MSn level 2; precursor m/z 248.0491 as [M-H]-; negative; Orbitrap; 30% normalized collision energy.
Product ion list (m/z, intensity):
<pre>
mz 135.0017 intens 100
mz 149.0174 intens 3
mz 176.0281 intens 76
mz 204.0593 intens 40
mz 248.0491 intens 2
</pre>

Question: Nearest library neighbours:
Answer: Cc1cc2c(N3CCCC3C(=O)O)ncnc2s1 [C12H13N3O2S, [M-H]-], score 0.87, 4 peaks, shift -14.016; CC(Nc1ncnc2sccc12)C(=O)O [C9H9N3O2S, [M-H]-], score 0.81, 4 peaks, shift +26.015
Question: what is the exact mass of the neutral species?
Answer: 249.0572
Question: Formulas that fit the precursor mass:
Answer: C6H12ClN7S (+0.1 ppm), C10H13ClFNO3 (-1.7 ppm), C5H14Cl2FN5O (+1.7 ppm), C13H12ClNO2 (+2.9 ppm), C11H11N3O2S (-3.3 ppm); 12 CHNOPSFCl formulas within 5 ppm
Question: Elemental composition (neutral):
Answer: C11H11N3O2S
Question: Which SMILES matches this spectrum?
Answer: O=C(O)C1CCCN1c1ncnc2sccc12
